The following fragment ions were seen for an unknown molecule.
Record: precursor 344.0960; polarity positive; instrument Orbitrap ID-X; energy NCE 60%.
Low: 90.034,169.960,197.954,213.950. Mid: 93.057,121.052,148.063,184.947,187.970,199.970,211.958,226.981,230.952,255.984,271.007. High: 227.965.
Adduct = [M+H]+
Formula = C14H22BrN3O2
Smiles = CCN(CC)CCNC(=O)c1cc(Br)c(N)cc1OC
Name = bromopride
